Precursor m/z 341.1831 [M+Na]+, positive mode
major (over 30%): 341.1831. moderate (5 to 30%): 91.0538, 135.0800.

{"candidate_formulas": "C16H28F2N2S (-0.8 ppm), C18H26N2O3 (-1.5 ppm), C12H27N6O2P (+1.8 ppm), C11H23FN8O2 (+3.4 ppm); 9 CHNOPSFCl formulas within 5 ppm", "formula": "C18H26N2O3", "precursor_ion": "C18H26N2NaO3+", "diagnostic_ions": "91.0538 = benzyl/tropylium", "name": "N-[(2-ethoxyphenyl)methyl]-2-(2-oxoazocan-1-yl)acetamide", "smiles": "CCOc1ccccc1CNC(=O)CN1CCCCCCC1=O", "instrument": "Orbitrap ID-X", "collision_energy": "merged NCE 20/45/60"}
